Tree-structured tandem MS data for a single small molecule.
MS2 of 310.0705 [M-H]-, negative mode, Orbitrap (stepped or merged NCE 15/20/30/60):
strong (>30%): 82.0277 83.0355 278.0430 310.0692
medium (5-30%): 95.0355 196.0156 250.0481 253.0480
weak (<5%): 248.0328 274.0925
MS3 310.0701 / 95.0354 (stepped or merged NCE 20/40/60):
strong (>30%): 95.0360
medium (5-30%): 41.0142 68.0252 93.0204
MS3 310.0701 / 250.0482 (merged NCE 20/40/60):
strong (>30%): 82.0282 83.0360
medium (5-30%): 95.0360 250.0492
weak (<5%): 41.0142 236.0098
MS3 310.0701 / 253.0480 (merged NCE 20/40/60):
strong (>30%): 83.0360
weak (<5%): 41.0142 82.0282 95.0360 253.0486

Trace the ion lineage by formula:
C12H13ClN5O3-, minus C9H10ClNO3 gives C3H3N4-
C12H13ClN5O3-, minus C2H4O2 gives C10H9ClN5O-
C12H13ClN5O3-, minus C2H3NO gives C10H10ClN4O2-
Molecular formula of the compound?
C12H14ClN5O3
Structure, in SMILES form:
COc1cc(CNc2ncn[nH]2)cc(Cl)c1OCC(N)=O
